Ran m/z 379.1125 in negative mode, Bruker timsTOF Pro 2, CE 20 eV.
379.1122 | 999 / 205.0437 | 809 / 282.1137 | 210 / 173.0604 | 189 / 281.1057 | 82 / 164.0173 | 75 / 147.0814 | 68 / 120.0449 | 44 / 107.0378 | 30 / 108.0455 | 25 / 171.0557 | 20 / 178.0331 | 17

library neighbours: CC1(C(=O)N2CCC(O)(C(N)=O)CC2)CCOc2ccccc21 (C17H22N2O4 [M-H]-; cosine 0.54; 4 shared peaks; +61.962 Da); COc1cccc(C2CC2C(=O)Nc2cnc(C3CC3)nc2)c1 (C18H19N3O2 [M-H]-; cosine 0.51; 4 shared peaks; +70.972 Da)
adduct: [M-H]-
candidate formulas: C21H20N2O3S (+0.8 ppm), C18H18F2N2O5 (+3.7 ppm), C12H23F3N2O6S (-8.2 ppm), C9H26FN6O3PS2 (-8.3 ppm); 145 CHNOPSFCl formulas within 10 ppm
formula: C21H20N2O3S
fragments: 282.1137 C17H16NO3-, 205.0437 C10H9N2OS-, 173.0604 C11H9O2-, 147.0814 C10H11O-, 120.0449 C7H6NO-, 107.0378 C6H5NO-
smiles: O=C(CC1CCOc2ccccc21)Nc1cccc(OCc2cscn2)c1
name: 2-(3,4-dihydro-2H-1-benzopyran-4-yl)-N-{3-[(1,3-thiazol-4-yl)methoxy]phenyl}acetamide
